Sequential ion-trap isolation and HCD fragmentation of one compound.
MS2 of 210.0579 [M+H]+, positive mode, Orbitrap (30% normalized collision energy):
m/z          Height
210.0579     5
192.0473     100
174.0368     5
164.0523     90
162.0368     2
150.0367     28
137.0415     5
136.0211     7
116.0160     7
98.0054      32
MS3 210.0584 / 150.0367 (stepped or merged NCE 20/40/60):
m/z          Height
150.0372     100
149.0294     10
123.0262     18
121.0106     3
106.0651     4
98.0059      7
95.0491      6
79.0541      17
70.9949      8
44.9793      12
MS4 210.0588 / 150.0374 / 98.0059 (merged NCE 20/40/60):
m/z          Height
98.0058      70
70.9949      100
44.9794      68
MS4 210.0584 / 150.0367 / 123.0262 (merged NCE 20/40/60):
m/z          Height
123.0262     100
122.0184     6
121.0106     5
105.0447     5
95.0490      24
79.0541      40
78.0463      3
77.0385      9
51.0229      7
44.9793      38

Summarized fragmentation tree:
C10H12NO2S+, minus C2H4O2 gives C8H8NS+, minus C4H4 gives C4H4NS+
C10H12NO2S+, minus C2H4O2 gives C8H8NS+, minus CHN gives C7H7S+
1. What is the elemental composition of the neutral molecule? C10H11NO2S
2. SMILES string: C(=O)(O)C1C2CCC1(c1cscn1)C2
